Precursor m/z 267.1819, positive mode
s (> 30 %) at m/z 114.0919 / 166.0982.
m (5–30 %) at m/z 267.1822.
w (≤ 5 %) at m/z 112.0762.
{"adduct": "[M+H]+", "neutral_mass": "266.1743", "formula": "C13H22N4O2", "groups": "alcohol; tertiary amine; piperidine", "smiles": "C(c1nnc(N2CCCCC2)o1)N1CCC(O)CC1", "name": "1-{[5-(piperidin-1-yl)-1,3,4-oxadiazol-2-yl]methyl}piperidin-4-ol", "instrument": "Bruker timsTOF Pro 2", "collision_energy": "20 eV", "ccs": "169.9"}
